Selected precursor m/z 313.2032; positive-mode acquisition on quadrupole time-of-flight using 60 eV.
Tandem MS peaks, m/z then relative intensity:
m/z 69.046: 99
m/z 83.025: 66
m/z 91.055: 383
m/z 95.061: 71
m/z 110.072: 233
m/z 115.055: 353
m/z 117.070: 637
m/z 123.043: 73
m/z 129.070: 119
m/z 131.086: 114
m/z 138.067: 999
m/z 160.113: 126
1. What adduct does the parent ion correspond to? [M+H]+
2. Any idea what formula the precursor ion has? C18H25N4O+
3. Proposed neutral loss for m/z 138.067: C12H17N
4. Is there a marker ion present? 91.055 = benzyl/tropylium
5. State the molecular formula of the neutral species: C18H24N4O
6. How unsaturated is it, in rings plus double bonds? 9
7. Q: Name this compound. N-(1,3-dimethyl-1H-pyrazol-5-yl)-2,2-dimethyl-3-phenylpyrrolidine-1-carboxamide
8. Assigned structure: c1c(C)nn(C)c1NC(=O)N1CCC(c2ccccc2)C1(C)C
